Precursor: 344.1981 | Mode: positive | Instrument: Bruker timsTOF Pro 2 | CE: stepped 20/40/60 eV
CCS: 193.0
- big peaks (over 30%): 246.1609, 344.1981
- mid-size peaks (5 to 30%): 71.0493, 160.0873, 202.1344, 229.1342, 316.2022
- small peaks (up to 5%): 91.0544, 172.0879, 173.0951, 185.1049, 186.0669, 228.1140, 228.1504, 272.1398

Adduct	[M+H]+
Formula	C19H25N3O3
Smiles	CCCc1ccc(-c2cc(NC(=O)C3CCCO3)n(CCO)n2)cc1
